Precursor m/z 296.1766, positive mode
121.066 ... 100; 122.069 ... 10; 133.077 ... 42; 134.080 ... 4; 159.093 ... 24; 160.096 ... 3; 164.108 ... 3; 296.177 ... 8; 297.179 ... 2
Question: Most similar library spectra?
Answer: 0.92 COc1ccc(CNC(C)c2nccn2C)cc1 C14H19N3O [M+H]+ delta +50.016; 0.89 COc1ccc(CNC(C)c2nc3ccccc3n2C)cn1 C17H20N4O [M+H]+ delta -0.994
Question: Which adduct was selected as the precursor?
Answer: [M+H]+
Question: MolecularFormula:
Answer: C18H21N3O
Question: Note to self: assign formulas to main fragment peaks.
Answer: 159.093 C10H11N2+, 133.077 C8H9N2+, 121.066 C8H9O+
Question: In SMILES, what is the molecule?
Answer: COc1ccc(CNC(C)c2nc3ccccc3n2C)cc1
Question: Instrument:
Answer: Bruker timsTOF Pro 2
Question: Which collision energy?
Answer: 20 eV
Question: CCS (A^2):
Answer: 162.7
